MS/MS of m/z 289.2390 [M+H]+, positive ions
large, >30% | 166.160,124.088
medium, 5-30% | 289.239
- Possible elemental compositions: C17H28N4 (+1.1 ppm), C14H29FN4O (-2.8 ppm), C16H33ClN2 (-5.2 ppm), C16H32O4 (+5.8 ppm)
- State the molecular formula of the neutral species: C17H28N4
- Precursor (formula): C17H29N4+
- Compound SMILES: CC1=CCCC(C)C1CNC(C)c1nnc2n1CCCC2
- MS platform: Bruker timsTOF Pro 2
- Collision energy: 20 eV
- CCS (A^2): 176.6
